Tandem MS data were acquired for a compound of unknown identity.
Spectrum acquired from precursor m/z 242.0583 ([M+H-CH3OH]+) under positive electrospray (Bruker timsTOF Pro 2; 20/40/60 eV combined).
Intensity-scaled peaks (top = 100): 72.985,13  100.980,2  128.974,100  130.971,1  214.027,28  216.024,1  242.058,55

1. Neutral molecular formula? C12H16ClNO4
2. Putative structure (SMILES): COCCC1COCCN1C(=O)c1ccc(Cl)o1
